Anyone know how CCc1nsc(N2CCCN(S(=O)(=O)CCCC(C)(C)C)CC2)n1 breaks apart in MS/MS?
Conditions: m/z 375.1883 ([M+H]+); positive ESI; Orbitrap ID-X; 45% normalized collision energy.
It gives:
- LARGE [>30%]: 57.070 201.077 213.117 83.073 375.189
- MEDIUM [5-30%]: 175.098 177.012 157.067
